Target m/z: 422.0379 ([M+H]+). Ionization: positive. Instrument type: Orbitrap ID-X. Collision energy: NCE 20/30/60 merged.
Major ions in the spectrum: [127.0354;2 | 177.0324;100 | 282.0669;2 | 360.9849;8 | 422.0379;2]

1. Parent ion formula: C17H17BrF4NO2+
2. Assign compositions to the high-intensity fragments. 360.9849 C15H10BrF4O+; 177.0324 C8H5F4+
3. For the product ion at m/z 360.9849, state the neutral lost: C2H7NO
4. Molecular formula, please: C17H16BrF4NO2
5. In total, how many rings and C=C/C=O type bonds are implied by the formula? 8
6. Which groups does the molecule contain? alcohol, secondary amine, benzene ring, trifluoromethyl, aryl fluoride, aryl bromide
7. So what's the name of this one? USP25/28 inhibitor AZ1
8. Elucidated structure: C(CO)NCc1cc(Br)ccc1OCc1ccc(F)c(C(F)(F)F)c1
